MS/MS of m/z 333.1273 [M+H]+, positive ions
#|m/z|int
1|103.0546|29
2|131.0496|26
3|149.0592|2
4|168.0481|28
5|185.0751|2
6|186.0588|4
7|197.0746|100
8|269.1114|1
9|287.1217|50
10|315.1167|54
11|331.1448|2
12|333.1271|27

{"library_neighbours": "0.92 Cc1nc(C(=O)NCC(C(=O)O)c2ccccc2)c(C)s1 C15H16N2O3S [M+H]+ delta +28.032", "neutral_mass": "332.1195", "formula": "C17H20N2O3S", "fragments": "315.1167 C17H19N2O2S+, 287.1217 C16H19N2OS+, 197.0746 C9H13N2OS+", "smiles": "CC(C)(C)c1nc(C(=O)NCC(C(=O)O)c2ccccc2)cs1", "instrument": "Bruker timsTOF Pro 2", "collision_energy": "20 eV", "ccs": "179.6"}
